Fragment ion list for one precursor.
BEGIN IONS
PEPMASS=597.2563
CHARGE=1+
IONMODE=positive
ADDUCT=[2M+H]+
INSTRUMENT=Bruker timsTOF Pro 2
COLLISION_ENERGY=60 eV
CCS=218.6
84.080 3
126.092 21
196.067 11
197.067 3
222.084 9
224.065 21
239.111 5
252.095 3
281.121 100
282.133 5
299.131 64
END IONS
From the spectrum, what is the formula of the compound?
C13H16F2N4O2
Best-matching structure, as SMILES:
CN1CCC(CNC(=O)c2cc(C(F)F)ncn2)CC1=O
